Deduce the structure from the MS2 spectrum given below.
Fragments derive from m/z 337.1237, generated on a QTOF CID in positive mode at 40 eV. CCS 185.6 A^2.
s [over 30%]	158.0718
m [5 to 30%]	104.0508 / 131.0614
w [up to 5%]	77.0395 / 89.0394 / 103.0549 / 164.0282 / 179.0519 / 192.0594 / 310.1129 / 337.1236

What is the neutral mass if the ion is [M+H]+? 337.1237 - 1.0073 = 336.1164 Da.
Elemental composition C17H16N6S (+2.1 ppm, RDBE 13), picked from 75 formulas within 10 ppm.
Identify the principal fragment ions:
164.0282 C7H6N3S+, loss of C10H11N3
158.0718 C9H8N3+, loss of C8H9N3S
104.0508 C7H6N+, loss of C10H11N5S
89.0394 C7H5+, loss of C10H12N6S
Assign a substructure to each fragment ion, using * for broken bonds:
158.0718 *Cc1cccc(-n2cncn2)c1
104.0508 *NCc1cccc(*)c1
89.0394 *Cc1cccc(*)c1
Match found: C17H16N6S / CCc1cc2c(NCc3cccc(-n4cncn4)c3)ncnc2s1
